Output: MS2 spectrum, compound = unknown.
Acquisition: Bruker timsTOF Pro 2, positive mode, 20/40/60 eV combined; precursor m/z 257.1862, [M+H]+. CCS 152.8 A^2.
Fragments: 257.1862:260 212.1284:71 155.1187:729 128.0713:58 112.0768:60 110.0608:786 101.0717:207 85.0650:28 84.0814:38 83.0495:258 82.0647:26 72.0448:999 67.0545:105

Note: [M+H]+ assumed; M = 257.1862 - 1.0073 = 256.1789 Da.
Q: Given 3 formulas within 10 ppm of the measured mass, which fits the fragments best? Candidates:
C13H24N2O3 +0.9 ppm, 100%
C11H21FN6 -8.8 ppm, 5%
C13H24F4 -9.7 ppm, 0%
m/z 110.0608 cannot arise from C11H21FN6, but from C13H24N2O3 it is readily C6H8NO+.
On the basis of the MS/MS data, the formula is C13H24N2O3 (+0.9 ppm; 3 rings and double bonds).
Product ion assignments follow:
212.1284 C11H18NO3+, loss of dimethylamine or ethylamine (C2H7N)
155.1187 C8H15N2O+, loss of C5H10O2
128.0713 C6H10NO2+, loss of C7H15NO
112.0768 C6H10NO+, loss of C7H15NO2
110.0608 C6H8NO+, loss of C7H17NO2
101.0717 C4H9N2O+, loss of C9H16O2
83.0495 C5H7O+, loss of C8H18N2O2
72.0448 C3H6NO+, loss of C10H19NO2
67.0545 C5H7+, loss of C8H18N2O3
Substructures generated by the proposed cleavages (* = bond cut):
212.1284 *C(=O)N1CCC(OCC2CCOC2)CC1
155.1187 *C1CCN(C(=O)N(C)C)CC1
128.0713 *OC1CCN(C(*)=O)CC1
110.0608 *C(=O)N1CCC(*)CC1
Our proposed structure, CN(C)C(=O)N1CCC(OCC2CCOC2)CC1, matches the formula C13H24N2O3.
